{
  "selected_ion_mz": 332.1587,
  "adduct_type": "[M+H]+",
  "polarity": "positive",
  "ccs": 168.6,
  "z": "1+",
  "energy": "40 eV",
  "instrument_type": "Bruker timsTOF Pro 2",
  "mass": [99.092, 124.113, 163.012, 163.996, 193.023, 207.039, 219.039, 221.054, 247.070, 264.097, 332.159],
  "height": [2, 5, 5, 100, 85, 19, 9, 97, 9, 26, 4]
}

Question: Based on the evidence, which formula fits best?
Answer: C15H20F3N3O2
Question: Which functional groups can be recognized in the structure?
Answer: amide; tertiary amine; trifluoromethyl
Question: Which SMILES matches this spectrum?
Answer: O=C(c1ncoc1C(F)(F)F)N1CCCN(C2CCCC2)CC1
